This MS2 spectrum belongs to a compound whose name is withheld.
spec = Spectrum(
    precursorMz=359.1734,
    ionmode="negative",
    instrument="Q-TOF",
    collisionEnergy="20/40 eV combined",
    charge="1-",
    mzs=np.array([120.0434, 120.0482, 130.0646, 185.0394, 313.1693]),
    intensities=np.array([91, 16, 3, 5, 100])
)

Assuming [M+HCOO]-, subtracting the adduct gives 359.1734 - 44.9982 = 314.1752 Da for the neutral.
Elemental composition C17H22N4O2 (+2.9 ppm, RDBE 9), picked from 28 formulas within 10 ppm.
Fragment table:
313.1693 C17H21N4O2-, loss of formic acid from the adduct (CH2O2)
120.0482 C7H6NO-, loss of C11H17N3O3
Output: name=N-{[1-(2-cyclopropyl-2-ethoxyethyl)-1H-1,2,3-triazol-4-yl]methyl}benzamide; formula=C17H22N4O2; smiles=CCOC(Cn1cc(CNC(=O)c2ccccc2)nn1)C1CC1
